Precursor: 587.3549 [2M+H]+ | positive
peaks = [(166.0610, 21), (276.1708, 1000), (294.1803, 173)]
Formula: C15H23N3O3
Precursor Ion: C30H47N6O6+
Fragments: 294.1803 C15H24N3O3+; 276.1708 C15H22N3O2+
Smiles: CC(C)(CNC(=O)c1cc(C(N)=O)c[nH]1)C1(O)CCCC1
Name: N2-[2-(1-hydroxycyclopentyl)-2-methylpropyl]-1H-pyrrole-2,4-dicarboxamide
Instrument: Bruker timsTOF Pro 2
Collision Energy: 20 eV
Ccs: 238.8
